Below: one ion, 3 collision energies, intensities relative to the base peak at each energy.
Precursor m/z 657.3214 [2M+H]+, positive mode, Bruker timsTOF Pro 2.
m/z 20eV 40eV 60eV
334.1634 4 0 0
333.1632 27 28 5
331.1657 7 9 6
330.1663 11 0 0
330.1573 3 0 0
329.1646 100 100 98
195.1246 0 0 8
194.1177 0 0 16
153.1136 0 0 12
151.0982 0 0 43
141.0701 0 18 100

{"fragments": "153.1136 C7H13N4+, 151.0982 C7H11N4+", "formula": "C14H24N4O3S", "smiles": "CCc1nnc2n1CCN(C(=O)CS(=O)(=O)CCC(C)C)C2", "name": "1-{3-ethyl-5H,6H,7H,8H-[1,2,4]triazolo[4,3-a]pyrazin-7-yl}-2-(3-methylbutanesulfonyl)ethan-1-one"}
